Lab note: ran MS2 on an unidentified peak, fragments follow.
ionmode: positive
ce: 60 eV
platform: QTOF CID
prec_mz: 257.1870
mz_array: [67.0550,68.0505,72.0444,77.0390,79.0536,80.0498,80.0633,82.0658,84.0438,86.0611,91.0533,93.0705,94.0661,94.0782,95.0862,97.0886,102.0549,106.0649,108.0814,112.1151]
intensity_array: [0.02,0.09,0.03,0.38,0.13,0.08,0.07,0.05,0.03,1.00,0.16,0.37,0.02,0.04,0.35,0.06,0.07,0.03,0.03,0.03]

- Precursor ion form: [M+H]+
- Formula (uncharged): C13H24N2O3
- Which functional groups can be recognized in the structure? amide, methoxy, secondary amine, morpholine
- Annotation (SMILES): COC1(C)CC(NC(=O)C2CNCCO2)C1(C)C
